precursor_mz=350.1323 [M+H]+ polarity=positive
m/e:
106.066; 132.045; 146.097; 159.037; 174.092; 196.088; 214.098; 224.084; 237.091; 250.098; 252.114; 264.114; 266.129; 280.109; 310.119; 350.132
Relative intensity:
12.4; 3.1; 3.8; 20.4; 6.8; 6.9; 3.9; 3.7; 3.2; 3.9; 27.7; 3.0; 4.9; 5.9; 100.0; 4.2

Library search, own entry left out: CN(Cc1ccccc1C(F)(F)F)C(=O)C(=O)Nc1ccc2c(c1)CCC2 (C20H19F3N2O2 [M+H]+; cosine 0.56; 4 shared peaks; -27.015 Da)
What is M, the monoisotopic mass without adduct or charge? 349.1238
Suggest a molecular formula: C17H17F2N3O3
Top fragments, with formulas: 310.119 C17H16N3O3+, 266.129 C16H16N3O+, 174.092 C11H12NO+, 159.037 C6H5F2N2O+
Any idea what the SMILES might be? Cn1ncc(C(=O)OCC2CC(=O)N(c3ccccc3)C2)c1C(F)F
Which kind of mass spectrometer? Bruker timsTOF Pro 2
Collision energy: 20/40/60 eV combined
CCS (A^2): 174.4
